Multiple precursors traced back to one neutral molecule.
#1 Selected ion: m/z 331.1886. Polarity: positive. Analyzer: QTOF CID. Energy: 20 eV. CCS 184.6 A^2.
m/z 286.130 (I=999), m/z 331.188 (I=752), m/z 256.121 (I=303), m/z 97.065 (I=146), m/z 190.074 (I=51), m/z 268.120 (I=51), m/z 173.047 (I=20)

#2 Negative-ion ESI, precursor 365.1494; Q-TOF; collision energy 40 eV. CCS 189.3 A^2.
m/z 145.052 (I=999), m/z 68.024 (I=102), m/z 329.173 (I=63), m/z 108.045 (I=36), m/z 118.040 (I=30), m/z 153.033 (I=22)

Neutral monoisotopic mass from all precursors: 330.1813 from 331.1886 as [M+H]+; 330.1800 from 365.1494 as [M+Cl]-.
Chemical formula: C16H22N6O2
Annotated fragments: from the [M+H]+ precursor, 286.130 C14H16N5O2+, 268.120 C14H14N5O+, 256.121 C13H14N5O+, 190.074 C8H8N5O+, 97.065 C6H9O+
Proposed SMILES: c1ncn(-c2cc(C(=O)NCC3(N(C)C)CCOCC3)ccn2)n1
